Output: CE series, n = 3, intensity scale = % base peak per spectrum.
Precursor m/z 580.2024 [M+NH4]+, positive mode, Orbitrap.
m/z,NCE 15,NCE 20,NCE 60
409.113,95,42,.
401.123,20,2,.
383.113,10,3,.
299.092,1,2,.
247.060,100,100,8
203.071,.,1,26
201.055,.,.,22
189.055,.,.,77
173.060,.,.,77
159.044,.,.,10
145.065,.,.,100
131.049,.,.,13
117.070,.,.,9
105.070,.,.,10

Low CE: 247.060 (C13H11O5+) most intense. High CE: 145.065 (C10H9O+) most intense.
Question: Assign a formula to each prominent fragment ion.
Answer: 409.113 C19H21O10+, 401.123 C21H21O8+, 247.060 C13H11O5+, 203.071 C12H11O3+, 201.055 C12H9O3+, 189.055 C11H9O3+, 173.060 C11H9O2+, 145.065 C10H9O+
Question: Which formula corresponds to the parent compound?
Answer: C27H30O13
Question: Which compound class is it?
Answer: Lignans, neolignans and related compounds / Lignan glycosides
Question: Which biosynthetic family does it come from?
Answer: Shikimates and Phenylpropanoids / Lignans
Question: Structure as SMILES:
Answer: OC1C(CO)OC(Oc2c3c(cc4c2OCO4)C(c2cc(OC)c(O)c(OC)c2)C2C(=O)OCC2C3)C(O)C1O
Question: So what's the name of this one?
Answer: alpha-peltatin-beta-D-glucoside
